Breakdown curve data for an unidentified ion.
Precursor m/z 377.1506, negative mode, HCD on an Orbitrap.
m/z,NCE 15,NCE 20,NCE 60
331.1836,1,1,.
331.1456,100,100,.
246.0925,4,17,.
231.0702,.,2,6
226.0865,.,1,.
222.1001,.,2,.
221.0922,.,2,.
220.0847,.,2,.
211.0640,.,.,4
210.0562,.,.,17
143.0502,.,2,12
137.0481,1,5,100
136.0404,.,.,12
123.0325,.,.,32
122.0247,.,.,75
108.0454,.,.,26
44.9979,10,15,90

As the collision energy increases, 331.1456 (C18H20FN2O3-) gives way to 137.0481 (C7H7NO2-) as the dominant ion.
Question: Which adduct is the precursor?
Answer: [M+HCOO]-
Question: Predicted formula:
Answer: C18H21FN2O3
Question: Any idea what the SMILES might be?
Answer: c1(COc2cn(CC(=O)NC(C)C)c(C)cc2=O)ccccc1F
